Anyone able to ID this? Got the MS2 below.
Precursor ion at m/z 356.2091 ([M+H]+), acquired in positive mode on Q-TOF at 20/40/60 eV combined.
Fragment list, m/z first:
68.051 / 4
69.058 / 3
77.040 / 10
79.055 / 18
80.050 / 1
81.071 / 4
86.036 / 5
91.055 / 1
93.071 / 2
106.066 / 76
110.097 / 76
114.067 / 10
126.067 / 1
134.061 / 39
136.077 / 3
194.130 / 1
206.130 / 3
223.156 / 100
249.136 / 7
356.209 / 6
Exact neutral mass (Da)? 355.2008
Annotated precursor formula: C19H26N5O2+
Which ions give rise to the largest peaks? 249.136 C12H17N4O2+, 223.156 C11H19N4O+, 134.061 C8H8NO+, 114.067 C4H8N3O+, 110.097 C7H12N+, 106.066 C7H8N+, 79.055 C6H7+, 77.040 C6H5+
Annotate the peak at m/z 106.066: C7H8N+
Name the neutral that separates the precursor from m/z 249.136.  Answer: C7H9N
Neutral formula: C19H25N5O2
double_bond_equivalents: 10
Groups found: amide; pyrrolidine
Suggested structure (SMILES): CCn1c(C2C(C3CC3)CCN2C(=O)c2[nH]ccc2C2CC2)n[nH]c1=O
